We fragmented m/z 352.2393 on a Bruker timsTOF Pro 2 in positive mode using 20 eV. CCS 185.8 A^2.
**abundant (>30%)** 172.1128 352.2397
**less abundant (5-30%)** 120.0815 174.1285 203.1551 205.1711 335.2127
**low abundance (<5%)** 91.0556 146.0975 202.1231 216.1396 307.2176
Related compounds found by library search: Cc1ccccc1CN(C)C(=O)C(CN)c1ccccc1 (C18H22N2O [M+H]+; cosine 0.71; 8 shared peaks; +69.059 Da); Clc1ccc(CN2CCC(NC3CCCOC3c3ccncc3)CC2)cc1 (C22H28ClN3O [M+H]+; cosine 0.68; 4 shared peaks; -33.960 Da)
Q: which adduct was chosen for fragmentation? [M+H]+
Which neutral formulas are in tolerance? C19H30FN3O2 (-0.5 ppm), C22H29N3O (+2.7 ppm), C12H27F2N9O (+3.9 ppm), C19H33N3OS (-6.9 ppm), C16H34ClN3O3 (+9.0 ppm); 17 CHNOPSFCl formulas within 10 ppm
Composition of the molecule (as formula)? C22H29N3O
Which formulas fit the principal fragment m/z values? 335.2127 C22H27N2O+, 307.2176 C21H27N2+, 205.1711 C13H21N2+, 203.1551 C13H19N2+, 174.1285 C12H16N+, 172.1128 C12H14N+, 120.0815 C8H10N+, 91.0556 C7H7+
Anyone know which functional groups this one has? amide, primary amine, tertiary amine, benzene ring, piperidine
Please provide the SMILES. Cc1ccccc1C(N)C(=O)N(C)C1CCN(Cc2ccccc2)CC1
